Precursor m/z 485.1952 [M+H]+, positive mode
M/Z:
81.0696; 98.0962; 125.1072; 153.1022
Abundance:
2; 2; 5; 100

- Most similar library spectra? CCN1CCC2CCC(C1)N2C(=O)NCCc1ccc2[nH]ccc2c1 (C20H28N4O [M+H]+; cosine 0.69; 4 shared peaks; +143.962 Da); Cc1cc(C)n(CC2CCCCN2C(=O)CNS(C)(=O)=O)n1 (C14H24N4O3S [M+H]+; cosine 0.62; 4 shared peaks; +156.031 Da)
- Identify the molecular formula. C25H29ClN4O4
- Determine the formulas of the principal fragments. 153.1022 C8H13N2O+, 125.1072 C7H13N2+
- Which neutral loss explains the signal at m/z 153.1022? C17H17ClN2O3
- Structural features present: amide, lactam, urea, benzene ring, piperazine, aryl chloride
- Best-matching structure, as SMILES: CCOc1ccc(NC(=O)CC2C(=O)NC3CCCCC3N2C(=O)Nc2cccc(Cl)c2)cc1
- Proper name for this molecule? N-(3-chlorophenyl)-2-[2-(4-ethoxyanilino)-2-oxoethyl]-3-oxooctahydro-1(2H)-quinoxalinecarboxamide
- Instrument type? Orbitrap ID-X
- Which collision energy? NCE 60
